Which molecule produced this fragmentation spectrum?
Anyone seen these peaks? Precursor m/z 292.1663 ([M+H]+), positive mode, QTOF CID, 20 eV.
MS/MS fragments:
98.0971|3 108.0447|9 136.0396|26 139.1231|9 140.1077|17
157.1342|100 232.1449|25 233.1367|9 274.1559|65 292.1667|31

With [M+H]+ as the ion type, we get M = 292.1663 - 1.0073 = 291.1590.
Candidates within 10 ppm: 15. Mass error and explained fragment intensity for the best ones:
C8H21N9OS +0.2 ppm, 77%
C12H22FN3O4 -1.4 ppm, 77%
C15H21N3O3 +2.5 ppm, 97%
C10H22ClN7O +5.5 ppm, 93%
C9H22N7O2P +6.1 ppm, 87%
C15H21N3O3 is favoured by the fragmentation data (+2.5 ppm; RDBE 7).
My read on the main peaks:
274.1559 C15H20N3O2+, loss of water (H2O)
232.1449 C13H18N3O+, loss of C2H4O2
157.1342 C8H17N2O+, loss of C7H5NO2
140.1077 C8H14NO+, loss of C7H8N2O2
139.1231 C8H15N2+, loss of C7H7NO3
136.0396 C7H6NO2+, loss of C8H16N2O
108.0447 C6H6NO+, loss of C9H16N2O2
Suggested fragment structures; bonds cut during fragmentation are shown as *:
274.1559 *c1ccc(CC(=O)N2CCCCC2CNC(C)=O)nc1
232.1449 *NCC1CCCCN1C(=O)Cc1ccc(*)cn1
157.1342 *N1CCCCC1CNC(C)=O
136.0396 *C(=O)Cc1ccc(O)cn1
The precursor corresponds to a C15H21N3O3 species with structure CC(=O)NCC1CCCCN1C(=O)Cc1ccc(O)cn1.
